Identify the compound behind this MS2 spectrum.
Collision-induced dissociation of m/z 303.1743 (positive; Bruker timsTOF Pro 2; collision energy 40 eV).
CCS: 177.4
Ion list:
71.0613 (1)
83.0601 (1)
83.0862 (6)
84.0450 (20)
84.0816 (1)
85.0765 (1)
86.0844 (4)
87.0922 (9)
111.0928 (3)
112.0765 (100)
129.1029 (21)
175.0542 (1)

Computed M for [M+H]+: 303.1743 - 1.0073 = 302.1670
Formula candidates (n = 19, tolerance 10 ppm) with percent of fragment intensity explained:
C12H20F2N6O +1.2 ppm, 100%
C14H26N2O3S +2.0 ppm, 100%
C15H19FN6 +5.0 ppm, 99%
C12H23FN6S -6.2 ppm, 99%
C14H23FN2O4 +9.4 ppm, 99%
No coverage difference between C14H26N2O3S and C12H20F2N6O was observed; formula = C14H26N2O3S (+2.0 ppm, RDBE 3).
Taking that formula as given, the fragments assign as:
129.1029 C6H13N2O+, loss of C8H14O2S
112.0765 C6H10NO+, loss of C8H17NO2S
87.0922 C4H11N2+, loss of C10H16O3S
84.0450 C4H6NO+, loss of C10H21NO2S
83.0862 C6H11+, loss of C8H16N2O3S
Interpreted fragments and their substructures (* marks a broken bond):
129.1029 *NC1CC(=O)N(CC)C1
112.0765 *C1CC(=O)N(CC)C1
83.0862 *C1CCCCC1
In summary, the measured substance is S(=O)(=O)(CCC1CCCCC1)NC1CC(=O)N(CC)C1, of composition C14H26N2O3S.
Be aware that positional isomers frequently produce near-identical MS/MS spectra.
